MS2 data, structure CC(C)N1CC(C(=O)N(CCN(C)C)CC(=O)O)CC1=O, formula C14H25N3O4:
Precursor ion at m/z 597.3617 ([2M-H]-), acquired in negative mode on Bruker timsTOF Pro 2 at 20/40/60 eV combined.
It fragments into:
124.0761 4 C7H10NO- | 145.0965 3 C6H13N2O2- | 152.0721 14 C8H10NO2- | 154.0864 4 C8H12NO2- | 183.1141 4 C9H15N2O2- | 298.1774 100 C14H24N3O4-
